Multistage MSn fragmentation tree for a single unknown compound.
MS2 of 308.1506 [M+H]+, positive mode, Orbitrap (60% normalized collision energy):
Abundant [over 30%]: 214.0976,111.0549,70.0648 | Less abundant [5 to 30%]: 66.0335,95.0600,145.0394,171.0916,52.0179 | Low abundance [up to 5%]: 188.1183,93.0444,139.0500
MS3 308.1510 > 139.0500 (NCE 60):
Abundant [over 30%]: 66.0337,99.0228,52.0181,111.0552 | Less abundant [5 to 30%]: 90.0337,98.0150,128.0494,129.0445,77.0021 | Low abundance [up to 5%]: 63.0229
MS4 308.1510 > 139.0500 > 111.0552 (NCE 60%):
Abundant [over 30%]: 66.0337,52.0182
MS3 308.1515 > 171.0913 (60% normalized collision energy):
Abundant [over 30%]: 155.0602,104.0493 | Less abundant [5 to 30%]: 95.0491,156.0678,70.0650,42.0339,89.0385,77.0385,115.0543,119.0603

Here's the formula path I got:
C17H18N5O+ -(C6H7N3O)-> C11H11N2+
- Formula: C17H17N5O
- Structure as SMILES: Cc1cnc(C(=O)Nc2cccc(-c3nc(C)c(C)[nH]3)c2)cn1
